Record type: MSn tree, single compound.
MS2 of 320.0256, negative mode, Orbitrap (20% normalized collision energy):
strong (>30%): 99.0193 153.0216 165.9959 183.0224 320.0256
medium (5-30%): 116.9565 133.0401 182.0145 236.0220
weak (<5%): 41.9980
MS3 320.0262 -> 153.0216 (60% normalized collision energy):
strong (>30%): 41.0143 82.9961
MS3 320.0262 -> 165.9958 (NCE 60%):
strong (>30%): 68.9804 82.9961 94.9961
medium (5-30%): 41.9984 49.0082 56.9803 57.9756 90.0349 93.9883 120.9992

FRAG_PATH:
C14H11ClN3O2S- -(C7H5NO2S)-> C7H6ClN2-
C14H11ClN3O2S- -(C7H7ClN2)-> C7H4NO2S-
ADDUCT: [M-H]-
FORMULA: C14H12ClN3O2S
SMILES: O=C(CNC(=O)c1cccs1)NN=Cc1cccc(Cl)c1
